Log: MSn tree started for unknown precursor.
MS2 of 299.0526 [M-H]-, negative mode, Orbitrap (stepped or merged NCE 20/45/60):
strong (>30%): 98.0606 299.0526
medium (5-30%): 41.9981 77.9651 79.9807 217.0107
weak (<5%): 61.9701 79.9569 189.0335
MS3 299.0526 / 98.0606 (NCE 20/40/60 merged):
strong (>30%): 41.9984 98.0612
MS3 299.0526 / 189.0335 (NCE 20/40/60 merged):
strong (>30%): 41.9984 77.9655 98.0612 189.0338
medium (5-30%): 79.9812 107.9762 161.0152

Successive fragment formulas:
C12H15N2O3S2-, minus C7H7NO2S2 gives C5H8NO-
C12H15N2O3S2-, minus C6H6S gives C6H9N2O3S-
From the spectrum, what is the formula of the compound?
C12H16N2O3S2
Q: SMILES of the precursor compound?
O=C(CC1CC1)NS(=O)(=O)N1CCc2sccc2C1
